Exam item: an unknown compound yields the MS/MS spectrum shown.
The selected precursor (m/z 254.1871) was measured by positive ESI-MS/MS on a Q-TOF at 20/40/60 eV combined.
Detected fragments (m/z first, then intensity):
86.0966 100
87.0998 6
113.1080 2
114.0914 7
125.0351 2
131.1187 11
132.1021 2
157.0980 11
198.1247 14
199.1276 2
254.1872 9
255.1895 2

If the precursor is [M+H]+, then M = 254.1871 - 1.0073 = 253.1798 Da.
Exam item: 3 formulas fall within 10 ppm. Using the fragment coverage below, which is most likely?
C10H24FN3O3 -1.4 ppm, 71%
C13H23N3O2 +3.1 ppm, 94%
C8H24ClN7 +6.5 ppm, 71%
No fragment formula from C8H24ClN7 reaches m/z 131.1187, yet C13H23N3O2 explains it as C6H15N2O+.
C13H23N3O2 (+3.1 ppm, RDBE 4) gives the best fit to the product ions.
Top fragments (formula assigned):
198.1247 C9H16N3O2+, loss of butene (C4H8)
131.1187 C6H15N2O+, loss of C7H9NO
114.0914 C6H12NO+, loss of C7H12N2O
86.0966 C5H12N+, loss of C8H12N2O2
Fragment-to-structure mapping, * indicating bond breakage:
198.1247 *c1cc(NC(=O)CN(CC)CC)on1
131.1187 *NC(=O)CN(CC)CC
114.0914 *C(=O)CN(CC)CC
86.0966 *CN(CC)CC
Solution: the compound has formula C13H23N3O2 and SMILES CCN(CC)CC(=O)Nc1cc(C(C)(C)C)no1.
